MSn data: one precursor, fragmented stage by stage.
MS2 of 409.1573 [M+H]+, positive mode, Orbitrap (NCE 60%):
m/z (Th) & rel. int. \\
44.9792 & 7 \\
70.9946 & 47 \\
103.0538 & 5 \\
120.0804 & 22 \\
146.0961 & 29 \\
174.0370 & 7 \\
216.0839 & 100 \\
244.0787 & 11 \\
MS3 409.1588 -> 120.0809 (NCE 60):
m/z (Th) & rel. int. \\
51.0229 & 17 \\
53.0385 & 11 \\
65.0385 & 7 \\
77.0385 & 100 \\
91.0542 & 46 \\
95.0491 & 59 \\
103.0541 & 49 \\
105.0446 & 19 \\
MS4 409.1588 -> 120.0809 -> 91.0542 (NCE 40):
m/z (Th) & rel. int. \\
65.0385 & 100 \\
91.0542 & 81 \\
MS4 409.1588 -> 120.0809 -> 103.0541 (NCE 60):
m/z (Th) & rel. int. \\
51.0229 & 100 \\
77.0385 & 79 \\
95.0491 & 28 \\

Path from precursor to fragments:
C23H25N2O3S+ -(C15H15NO3S)-> C8H10N+ -(CH3N)-> C7H7+
C23H25N2O3S+ -(C15H15NO3S)-> C8H10N+ -(H3N)-> C8H7+
Q: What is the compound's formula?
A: C23H24N2O3S
Q: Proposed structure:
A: CC(C)c1ccc(-c2nc(CC(=O)NC(Cc3ccccc3)C(=O)O)cs2)cc1
